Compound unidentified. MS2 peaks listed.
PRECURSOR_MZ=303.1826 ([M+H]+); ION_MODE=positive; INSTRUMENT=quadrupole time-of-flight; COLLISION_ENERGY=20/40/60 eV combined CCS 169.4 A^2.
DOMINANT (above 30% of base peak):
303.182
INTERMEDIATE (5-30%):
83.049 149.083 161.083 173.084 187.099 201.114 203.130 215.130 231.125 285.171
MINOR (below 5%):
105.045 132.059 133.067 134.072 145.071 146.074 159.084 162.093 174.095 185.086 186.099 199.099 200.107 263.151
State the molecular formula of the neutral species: C16H22N4O2. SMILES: Cc1nnc(N2CC(C)(C)OC3(CCOC3)C2)c(C#N)c1C.
